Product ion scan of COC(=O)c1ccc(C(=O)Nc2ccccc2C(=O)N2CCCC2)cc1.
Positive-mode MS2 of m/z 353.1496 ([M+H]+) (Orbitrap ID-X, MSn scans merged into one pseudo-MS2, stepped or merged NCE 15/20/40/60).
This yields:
72.0803 (1000) C4H10N+, 163.0386 (410) C9H7O3+, 282.0761 (390) C16H12NO4+, 146.0233 (128) C8H4NO2+, 135.0438 (70) C8H7O2+, 103.0177 (68) C7H3O+, 163.0499 (64) C8H7N2O2+, 90.0337 (37) C6H4N+, 75.0228 (21) C6H3+
